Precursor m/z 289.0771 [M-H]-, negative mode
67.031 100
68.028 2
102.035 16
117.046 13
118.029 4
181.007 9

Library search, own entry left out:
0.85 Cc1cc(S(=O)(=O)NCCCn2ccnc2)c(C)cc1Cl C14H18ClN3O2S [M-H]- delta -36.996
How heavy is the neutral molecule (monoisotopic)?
290.0837
What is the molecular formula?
C13H14N4O2S
Major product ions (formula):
181.007 C7H5N2O2S-, 102.035 C7H4N-, 67.031 C3H3N2-
Fragment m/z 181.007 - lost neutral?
C6H8N2
SMILES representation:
CC(Cn1cccn1)NS(=O)(=O)c1cccc(C#N)c1
Which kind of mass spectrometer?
Bruker timsTOF Pro 2
CE:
40 eV
CCS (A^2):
163.3
